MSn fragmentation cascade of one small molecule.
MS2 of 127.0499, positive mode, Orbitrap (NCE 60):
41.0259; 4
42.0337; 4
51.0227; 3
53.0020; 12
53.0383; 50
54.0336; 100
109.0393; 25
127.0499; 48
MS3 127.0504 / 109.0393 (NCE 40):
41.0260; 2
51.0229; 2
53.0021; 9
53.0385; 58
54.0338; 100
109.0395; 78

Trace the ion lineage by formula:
C5H7N2O2+, minus H2O gives C5H5N2O+
adduct	[M+H]+
formula	C5H6N2O2
smiles	Cc1cc(C(=O)O)n[nH]1
